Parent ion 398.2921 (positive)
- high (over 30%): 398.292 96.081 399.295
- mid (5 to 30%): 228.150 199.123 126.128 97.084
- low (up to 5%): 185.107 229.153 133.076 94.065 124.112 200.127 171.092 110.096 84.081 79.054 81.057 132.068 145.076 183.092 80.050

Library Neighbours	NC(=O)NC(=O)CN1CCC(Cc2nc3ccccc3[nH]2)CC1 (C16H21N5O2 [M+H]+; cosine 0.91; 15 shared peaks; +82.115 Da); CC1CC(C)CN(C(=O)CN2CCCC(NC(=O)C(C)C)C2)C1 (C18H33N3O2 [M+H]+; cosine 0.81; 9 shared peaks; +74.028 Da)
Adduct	[M+H]+
Formula	C23H35N5O
Rdbe	9
Smiles	N1(CC(=O)NC2CCN(C(C)C)CC2)CCC(Cc2nc3ccccc3[nH]2)CC1
Instrument	Bruker timsTOF Pro 2
Collision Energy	stepped 20/40/60 eV
Ccs	206.5
